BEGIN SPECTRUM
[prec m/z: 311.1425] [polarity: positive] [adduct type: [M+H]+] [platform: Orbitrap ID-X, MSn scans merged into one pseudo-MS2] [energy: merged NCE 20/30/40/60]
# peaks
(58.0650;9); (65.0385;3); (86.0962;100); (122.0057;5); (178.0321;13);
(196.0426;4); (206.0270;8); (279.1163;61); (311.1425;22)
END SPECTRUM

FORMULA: C15H22N2O3S
FRAGMENTS: 279.1163 C14H19N2O2S+, 178.0321 C9H8NOS+, 86.0962 C5H12N+
SMILES: CCN(CC)CC(=O)Nc1sc2c(c1C(=O)OC)CCC2
NAME: methyl 2-{[(diethylamino)acetyl]amino}-5,6-dihydro-4H-cyclopenta[b]thiophene-3-carboxylate
